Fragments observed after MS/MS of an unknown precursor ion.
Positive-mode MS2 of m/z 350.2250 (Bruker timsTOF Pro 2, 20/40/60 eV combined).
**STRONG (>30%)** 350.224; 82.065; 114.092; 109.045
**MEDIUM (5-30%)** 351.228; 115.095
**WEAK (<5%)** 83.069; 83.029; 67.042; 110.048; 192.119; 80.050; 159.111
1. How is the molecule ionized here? [M+H]+
2. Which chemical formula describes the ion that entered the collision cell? C19H29FN3O2+
3. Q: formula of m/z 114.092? C6H12NO+
4. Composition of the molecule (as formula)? C19H28FN3O2
5. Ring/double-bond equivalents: 7
6. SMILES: COC1CC(C(=O)NC2CCN(Cc3ccc(F)cc3)CC2)N(C)C1
